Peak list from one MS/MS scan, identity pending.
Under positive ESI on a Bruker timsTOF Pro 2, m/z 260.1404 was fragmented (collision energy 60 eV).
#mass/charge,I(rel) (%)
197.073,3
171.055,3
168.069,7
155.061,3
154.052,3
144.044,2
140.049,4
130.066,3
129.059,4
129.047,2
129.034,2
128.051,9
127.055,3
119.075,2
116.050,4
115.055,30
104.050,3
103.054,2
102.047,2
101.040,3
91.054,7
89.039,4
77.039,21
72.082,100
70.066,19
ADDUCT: [M+H]+
FORMULA: C14H17N3O2
NAME: 1-[2-(dimethylamino)ethyl]-5-phenyl-1H-pyrazole-4-carboxylic acid
SMILES: CN(C)CCn1ncc(C(=O)O)c1-c1ccccc1
